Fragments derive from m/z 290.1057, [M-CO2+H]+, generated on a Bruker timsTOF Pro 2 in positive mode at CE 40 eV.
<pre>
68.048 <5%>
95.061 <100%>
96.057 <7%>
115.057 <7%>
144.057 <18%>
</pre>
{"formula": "C16H16ClN3O3", "precursor_ion": "C15H17ClN3O+", "fragments": "96.057 C4H6N3+, 95.061 C5H7N2+, 68.048 C4H6N+", "smiles": "Cn1nccc1C(NC(=O)C1CC1c1ccccc1Cl)C(=O)O"}
